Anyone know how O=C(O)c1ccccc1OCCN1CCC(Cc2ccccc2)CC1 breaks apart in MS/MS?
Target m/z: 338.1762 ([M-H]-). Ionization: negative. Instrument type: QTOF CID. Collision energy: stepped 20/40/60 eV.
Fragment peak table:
strong (>30%): 93.035 174.129 338.176
medium (5-30%): 117.071 91.055 294.185 119.050
Collision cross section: 185.4
